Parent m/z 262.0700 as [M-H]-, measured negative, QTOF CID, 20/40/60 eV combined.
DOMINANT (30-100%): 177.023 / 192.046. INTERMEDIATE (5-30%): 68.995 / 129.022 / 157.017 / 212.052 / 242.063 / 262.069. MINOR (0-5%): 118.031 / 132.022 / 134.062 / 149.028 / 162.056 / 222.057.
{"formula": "C11H12F3NO3", "smiles": "C(F)(F)(F)C(NC(=O)CO)c1ccc(OC)cc1"}
